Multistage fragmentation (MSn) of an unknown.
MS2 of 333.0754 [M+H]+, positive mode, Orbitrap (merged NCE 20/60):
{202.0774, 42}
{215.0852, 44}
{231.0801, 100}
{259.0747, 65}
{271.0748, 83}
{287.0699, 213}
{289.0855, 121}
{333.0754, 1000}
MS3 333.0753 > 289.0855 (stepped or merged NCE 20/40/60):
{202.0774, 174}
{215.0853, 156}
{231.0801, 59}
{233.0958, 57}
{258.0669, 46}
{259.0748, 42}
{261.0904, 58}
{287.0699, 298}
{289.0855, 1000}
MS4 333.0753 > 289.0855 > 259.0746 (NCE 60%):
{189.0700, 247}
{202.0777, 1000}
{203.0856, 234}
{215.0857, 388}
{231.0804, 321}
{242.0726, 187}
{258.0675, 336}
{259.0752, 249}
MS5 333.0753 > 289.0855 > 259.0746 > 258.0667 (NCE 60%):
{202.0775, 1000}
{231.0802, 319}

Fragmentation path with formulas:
C20H13O5+ -(CO2)-> C19H13O3+ -(CH2O)-> C18H11O2+ -(H)-> C18H10O2+
Give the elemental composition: C20H12O5
Can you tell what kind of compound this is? Benzopyrans / 1-benzopyrans
Known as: fluorescein
Which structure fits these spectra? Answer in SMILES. O=C1OC2(c3ccc(O)cc3Oc3cc(O)ccc32)c2ccccc21
